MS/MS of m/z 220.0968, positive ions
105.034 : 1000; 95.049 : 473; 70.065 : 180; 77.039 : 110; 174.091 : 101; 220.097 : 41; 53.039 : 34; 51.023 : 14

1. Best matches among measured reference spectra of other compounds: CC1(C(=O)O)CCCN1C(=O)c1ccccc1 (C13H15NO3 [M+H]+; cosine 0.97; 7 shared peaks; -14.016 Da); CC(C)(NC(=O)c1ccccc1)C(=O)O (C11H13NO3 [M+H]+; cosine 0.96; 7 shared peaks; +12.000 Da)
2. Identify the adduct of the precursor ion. [M+H]+
3. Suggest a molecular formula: C12H13NO3
4. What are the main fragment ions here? 174.091 C11H12NO+; 105.034 C7H5O+; 77.039 C6H5+; 70.065 C4H8N+; 53.039 C4H5+
5. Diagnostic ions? 105.034 = benzoyl; 77.039 = phenyl; 70.065 = pyrrolinium (proline/pyrrolidine immonium)
6. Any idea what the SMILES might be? O=C(O)C1CCCN1C(=O)c1ccccc1
7. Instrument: Orbitrap ID-X
8. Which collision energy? stepped or merged NCE 20/30/60
